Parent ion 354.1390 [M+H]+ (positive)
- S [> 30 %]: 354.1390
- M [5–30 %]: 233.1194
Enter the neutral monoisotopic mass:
353.1322
Which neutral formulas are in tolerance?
C13H22F2N3O4P (+0.4 ppm), C15H20FN5O2S (-1.3 ppm), C13H14F3N9 (-2.0 ppm); 31 CHNOPSFCl formulas within 5 ppm
Formula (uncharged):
C15H20FN5O2S
Structure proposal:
CC(C)NS(=O)(=O)N1CCN(c2ncnc3c(F)cccc23)CC1
Instrument:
Orbitrap ID-X
Which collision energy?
20% (normalized)
